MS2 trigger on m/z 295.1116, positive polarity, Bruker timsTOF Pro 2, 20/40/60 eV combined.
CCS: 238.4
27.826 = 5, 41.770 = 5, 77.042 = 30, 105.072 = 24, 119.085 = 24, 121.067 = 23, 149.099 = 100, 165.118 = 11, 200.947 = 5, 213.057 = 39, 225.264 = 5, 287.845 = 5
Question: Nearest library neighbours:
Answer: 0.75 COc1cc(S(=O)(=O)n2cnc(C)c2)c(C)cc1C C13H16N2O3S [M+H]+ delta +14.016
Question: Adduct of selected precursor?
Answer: [M+H]+
Question: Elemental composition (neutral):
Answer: C14H18N2O3S
Question: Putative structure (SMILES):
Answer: c1(C)c(S(=O)(=O)n2ccc(C)n2)ccc(OCC)c1C
